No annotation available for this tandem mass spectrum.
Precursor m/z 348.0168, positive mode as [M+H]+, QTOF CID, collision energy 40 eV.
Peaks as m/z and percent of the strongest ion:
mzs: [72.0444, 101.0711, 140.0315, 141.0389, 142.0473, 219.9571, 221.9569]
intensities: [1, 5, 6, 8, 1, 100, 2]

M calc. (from [M+H]+): 348.0168 - 1.0073 = 347.0095 Da
Elemental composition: C12H12BrF2N3O2, +4.1 ppm, RDBE 7.
Assigned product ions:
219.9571 C7H5BrF2N+, loss of C5H8N2O2
141.0389 C7H5F2N+, loss of C5H8BrN2O2
140.0315 C7H4F2N+, loss of C5H9BrN2O2
101.0711 C4H9N2O+, loss of C8H4BrF2NO
Taken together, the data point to 4-{2-[(2-bromo-4,6-difluorophenyl)amino]acetyl}piperazin-2-one (C12H12BrF2N3O2; O=C1CN(C(=O)CNc2c(F)cc(F)cc2Br)CCN1).
